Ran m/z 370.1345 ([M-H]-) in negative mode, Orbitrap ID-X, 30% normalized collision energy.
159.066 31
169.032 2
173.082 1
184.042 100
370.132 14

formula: C18H21N5O2S
smiles: Cc1ccc(C)c(S(=O)(=O)NCCNc2ccc(-n3cccc3)nn2)c1
name: N-(2-((6-(1H-pyrrol-1-yl)pyridazin-3-yl)amino)ethyl)-2,5-dimethylbenzenesulfonamide
